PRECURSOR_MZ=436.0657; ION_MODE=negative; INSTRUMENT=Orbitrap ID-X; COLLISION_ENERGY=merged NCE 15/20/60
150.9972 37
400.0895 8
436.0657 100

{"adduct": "[M+Cl]-", "neutral_mass": "401.0965", "formula": "C20H20ClN3O2S", "fragments": "400.0895 C20H19ClN3O2S-, 150.9972 C6H3N2OS-", "neutral_losses": "ClH (hydrogen chloride) to 400.0895", "smiles": "O=C(NCCn1cnc2ccsc2c1=O)C1(c2ccc(Cl)cc2)CCCC1"}
